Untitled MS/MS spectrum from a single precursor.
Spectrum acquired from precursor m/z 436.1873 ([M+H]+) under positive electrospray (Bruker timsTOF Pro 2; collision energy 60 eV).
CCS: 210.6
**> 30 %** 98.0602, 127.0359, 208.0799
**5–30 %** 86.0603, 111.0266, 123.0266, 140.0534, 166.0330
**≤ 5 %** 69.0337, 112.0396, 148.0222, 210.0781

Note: [M+H]+ assumed; M = 436.1873 - 1.0073 = 435.1800 Da.
Exam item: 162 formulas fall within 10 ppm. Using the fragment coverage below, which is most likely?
C17H25N9O3S -0.2 ppm, 100%
C21H26FN3O6 -1.2 ppm, 100%
C22H27F2N3O2S +1.9 ppm, 100%
C14H23F2N9O5 +2.3 ppm, 100%
Same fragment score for C22H27F2N3O2S and C17H25N9O3S; reported formula C22H27F2N3O2S (error +1.9 ppm, RDBE 10).
Fragment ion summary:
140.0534 C7H10NS+, loss of C15H18F2N2O2
127.0359 C7H5F2+, loss of C15H23N3O2S
123.0266 C7H7S+, loss of C15H21F2N3O2
112.0396 C5H6NO2+, loss of C17H22F2N2S
111.0266 C6H7S+, loss of C16H21F2N3O2
98.0602 C5H8NO+, loss of C17H20F2N2OS
86.0603 C4H8NO+, loss of C18H20F2N2OS
Our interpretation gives 1-[1-(2,4-difluorophenyl)butyl]-3-(4-oxo-4-{4H,5H,6H,7H-thieno[3,2-c]pyridin-5-yl}butyl)urea (C22H27F2N3O2S): CCCC(NC(=O)NCCCC(=O)N1CCc2sccc2C1)c1ccc(F)cc1F
